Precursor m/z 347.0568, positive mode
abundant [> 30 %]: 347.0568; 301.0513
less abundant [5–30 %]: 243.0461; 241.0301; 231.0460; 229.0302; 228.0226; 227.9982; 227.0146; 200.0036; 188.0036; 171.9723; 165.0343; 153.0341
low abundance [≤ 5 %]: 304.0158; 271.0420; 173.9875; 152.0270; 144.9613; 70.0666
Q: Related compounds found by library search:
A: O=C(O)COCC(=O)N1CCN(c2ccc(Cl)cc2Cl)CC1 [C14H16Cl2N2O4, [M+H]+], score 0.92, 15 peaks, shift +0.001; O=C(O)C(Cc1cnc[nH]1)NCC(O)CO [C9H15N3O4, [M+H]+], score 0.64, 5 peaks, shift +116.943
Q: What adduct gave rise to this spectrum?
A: [M+H]+
Q: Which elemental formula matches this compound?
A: C14H16Cl2N2O4
Q: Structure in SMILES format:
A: O=C(O)COCC(=O)N1CCN(c2ccc(Cl)c(Cl)c2)CC1
Q: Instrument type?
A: Bruker timsTOF Pro 2
Q: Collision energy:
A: stepped 20/40/60 eV
Q: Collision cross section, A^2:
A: 173.7
